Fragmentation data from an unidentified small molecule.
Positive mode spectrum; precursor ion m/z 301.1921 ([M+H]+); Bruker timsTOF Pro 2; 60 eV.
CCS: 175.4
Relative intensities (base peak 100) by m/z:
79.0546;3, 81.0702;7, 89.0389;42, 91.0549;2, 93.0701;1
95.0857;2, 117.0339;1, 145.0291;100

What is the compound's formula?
C18H24N2O2
Identify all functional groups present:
amide, secondary amine, benzene ring, piperidine, furan
Resolved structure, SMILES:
c1c(C(=O)NC2CC(C)(C)NC(C)(C)C2)oc2ccccc12
